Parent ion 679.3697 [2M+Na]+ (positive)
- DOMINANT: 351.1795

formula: C18H24N4O2
fragments: 351.1795 C18H24N4NaO2+
instrument: Bruker timsTOF Pro 2
collision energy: 60 eV
ccs: 267.0
